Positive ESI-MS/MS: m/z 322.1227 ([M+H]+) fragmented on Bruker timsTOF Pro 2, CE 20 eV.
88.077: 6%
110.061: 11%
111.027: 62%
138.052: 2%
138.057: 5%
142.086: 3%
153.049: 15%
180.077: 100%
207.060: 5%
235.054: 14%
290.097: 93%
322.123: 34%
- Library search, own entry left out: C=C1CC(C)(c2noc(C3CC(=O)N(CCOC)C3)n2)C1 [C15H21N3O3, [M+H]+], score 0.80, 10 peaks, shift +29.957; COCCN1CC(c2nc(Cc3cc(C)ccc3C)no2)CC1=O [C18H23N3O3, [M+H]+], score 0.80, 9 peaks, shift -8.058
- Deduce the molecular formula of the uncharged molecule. C15H19N3O3S
- Detected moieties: lactam, methoxy, thiophene
- Any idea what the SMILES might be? COCCN1CC(c2nc(Cc3ccc(C)s3)no2)CC1=O
